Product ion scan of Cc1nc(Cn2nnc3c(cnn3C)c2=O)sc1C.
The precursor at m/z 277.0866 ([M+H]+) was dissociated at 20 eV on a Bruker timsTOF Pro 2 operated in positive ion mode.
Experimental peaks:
BIG PEAKS (30-100%): 109.040, 206.075. MID-SIZE PEAKS (5-30%): 114.038, 126.038, 136.051, 140.017, 179.065, 231.071, 232.057, 277.088. SMALL PEAKS (0-5%): 141.049, 152.054, 191.052, 204.059.
Collision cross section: 160.4
